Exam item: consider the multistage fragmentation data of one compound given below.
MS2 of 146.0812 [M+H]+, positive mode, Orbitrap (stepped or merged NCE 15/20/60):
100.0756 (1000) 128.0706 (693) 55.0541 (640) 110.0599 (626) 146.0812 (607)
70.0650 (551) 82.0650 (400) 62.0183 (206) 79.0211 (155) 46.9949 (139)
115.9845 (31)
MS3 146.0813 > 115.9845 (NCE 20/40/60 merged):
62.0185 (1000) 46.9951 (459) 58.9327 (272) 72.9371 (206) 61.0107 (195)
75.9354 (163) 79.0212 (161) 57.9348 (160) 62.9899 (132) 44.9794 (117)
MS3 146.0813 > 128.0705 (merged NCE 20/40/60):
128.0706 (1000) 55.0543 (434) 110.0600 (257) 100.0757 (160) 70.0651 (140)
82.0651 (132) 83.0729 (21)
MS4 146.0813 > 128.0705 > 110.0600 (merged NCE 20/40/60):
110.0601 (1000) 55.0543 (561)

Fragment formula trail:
C6H12NO3+ -(H2O)-> C6H10NO2+ -(H2O)-> C6H8NO+
From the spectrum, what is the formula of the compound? C6H11NO3
Into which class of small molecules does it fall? Organic acids and derivatives > Carboxylic acids and derivatives > Amino acids, peptides, and analogues
What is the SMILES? O=C(O)C1CCCCN1O
